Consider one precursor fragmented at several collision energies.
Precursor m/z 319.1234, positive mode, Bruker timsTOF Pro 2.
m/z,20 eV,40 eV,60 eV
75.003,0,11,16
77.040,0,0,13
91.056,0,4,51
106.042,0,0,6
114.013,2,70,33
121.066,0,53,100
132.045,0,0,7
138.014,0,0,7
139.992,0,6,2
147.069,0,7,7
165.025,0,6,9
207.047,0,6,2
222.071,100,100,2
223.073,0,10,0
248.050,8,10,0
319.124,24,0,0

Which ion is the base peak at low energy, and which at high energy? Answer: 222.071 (C10H12N3OS+) and 121.066 (C8H9O+), respectively.
- Ion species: [M+H]+
- What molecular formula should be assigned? C15H18N4O2S
- Compound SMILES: COc1cccc(Cc2nnc(NC(=O)NCC3CC3)s2)c1
- Library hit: 3-(cyclopropylmethyl)-1-{5-[(3-methoxyphenyl)methyl]-1,3,4-thiadiazol-2-yl}urea
